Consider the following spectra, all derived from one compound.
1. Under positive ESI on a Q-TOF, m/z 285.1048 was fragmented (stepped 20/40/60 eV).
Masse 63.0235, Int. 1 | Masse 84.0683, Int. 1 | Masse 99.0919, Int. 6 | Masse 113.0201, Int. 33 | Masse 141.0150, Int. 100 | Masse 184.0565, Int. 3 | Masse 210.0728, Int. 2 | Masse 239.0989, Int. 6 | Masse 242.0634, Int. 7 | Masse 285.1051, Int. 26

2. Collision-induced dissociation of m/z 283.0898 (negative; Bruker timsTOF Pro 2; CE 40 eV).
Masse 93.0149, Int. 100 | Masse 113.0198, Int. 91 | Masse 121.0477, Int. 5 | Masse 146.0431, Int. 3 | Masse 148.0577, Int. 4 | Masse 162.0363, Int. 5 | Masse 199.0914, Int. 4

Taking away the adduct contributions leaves 284.0975 from 285.1048 as [M+H]+, 284.0971 from 283.0898 as [M-H]-.
State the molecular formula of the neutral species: C13H14F2N2O3
Fragment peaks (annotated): from the [M+H]+ precursor, 242.0634 C11H10F2NO3+, 239.0989 C12H13F2N2O+, 141.0150 C7H3F2O+, 113.0201 C6H3F2+, 99.0919 C5H11N2+
Propose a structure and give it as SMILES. O=C(O)CN1CCN(C(=O)c2ccc(F)cc2F)CC1
So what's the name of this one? 2-[4-(2,4-difluorobenzoyl)piperazin-1-yl]acetic acid
